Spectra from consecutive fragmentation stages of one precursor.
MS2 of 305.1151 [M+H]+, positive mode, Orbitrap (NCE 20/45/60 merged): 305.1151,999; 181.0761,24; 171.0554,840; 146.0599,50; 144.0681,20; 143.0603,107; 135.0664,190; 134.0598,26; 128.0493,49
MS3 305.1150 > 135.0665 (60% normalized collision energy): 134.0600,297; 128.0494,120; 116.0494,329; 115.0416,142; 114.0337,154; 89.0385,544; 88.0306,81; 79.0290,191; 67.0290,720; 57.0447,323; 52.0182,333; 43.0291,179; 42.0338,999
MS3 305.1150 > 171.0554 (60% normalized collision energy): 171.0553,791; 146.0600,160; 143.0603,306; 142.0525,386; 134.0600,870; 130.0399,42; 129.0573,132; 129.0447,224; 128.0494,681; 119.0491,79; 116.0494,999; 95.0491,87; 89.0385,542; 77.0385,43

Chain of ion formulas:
C16H13N6O+ -(C10H6N2O)-> C6H7N4+
C16H13N6O+ -(C6H6N4)-> C10H7N2O+
FORMULA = C16H12N6O
SMILES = c1cnc2cccc(NC(=O)c3ccc4nnc(C)n4n3)c2c1
